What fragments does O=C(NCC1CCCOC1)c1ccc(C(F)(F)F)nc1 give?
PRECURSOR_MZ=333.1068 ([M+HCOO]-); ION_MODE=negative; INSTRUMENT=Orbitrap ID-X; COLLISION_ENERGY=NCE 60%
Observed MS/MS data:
TALL [> 30 %]: m/z 146.022
MEDIUM [5–30 %]: m/z 44.998,68.995,76.019
SHORT [≤ 5 %]: m/z 190.012
